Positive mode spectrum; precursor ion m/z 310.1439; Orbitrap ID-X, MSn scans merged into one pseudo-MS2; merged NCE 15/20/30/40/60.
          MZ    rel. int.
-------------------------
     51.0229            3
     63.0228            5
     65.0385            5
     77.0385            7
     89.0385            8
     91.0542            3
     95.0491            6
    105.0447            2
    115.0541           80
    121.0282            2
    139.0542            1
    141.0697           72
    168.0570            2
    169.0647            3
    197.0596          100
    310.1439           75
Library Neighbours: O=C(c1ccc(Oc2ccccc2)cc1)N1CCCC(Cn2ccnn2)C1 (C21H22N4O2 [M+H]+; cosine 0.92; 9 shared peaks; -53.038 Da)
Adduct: [M+H]+
Neutral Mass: 309.1365
Candidate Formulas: C19H19NO3 (+0.4 ppm), C9H17F2N7O3 (+1.7 ppm), C11H23N3O5S (+2.5 ppm), C14H22F3NOS (-2.6 ppm), C14H28ClNS2 (+4.7 ppm); 17 CHNOPSFCl formulas within 5 ppm
Formula: C19H19NO3
Diagnostic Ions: 77.0385 = phenyl
Rdbe: 11
Groups: amide; benzene ring; morpholine; pyrrolidine
Smiles: O=C(c1ccc(Oc2ccccc2)cc1)N1C2CCC1COC2
